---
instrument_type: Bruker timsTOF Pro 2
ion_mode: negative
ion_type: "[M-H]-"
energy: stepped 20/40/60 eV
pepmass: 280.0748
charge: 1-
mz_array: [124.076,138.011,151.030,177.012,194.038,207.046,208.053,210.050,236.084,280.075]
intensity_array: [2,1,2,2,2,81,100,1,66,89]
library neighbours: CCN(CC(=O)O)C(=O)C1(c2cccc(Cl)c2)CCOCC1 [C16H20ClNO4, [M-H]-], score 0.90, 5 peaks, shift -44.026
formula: C14H16ClNO3
fragments: 236.084 C13H15ClNO-, 208.053 C11H11ClNO-
neutral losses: CO2 (carbon dioxide) to 236.084
groups: carboxylic acid, amide, benzene ring, aryl chloride
smiles: CCN(CC(=O)O)C(=O)C1(c2cccc(Cl)c2)CC1
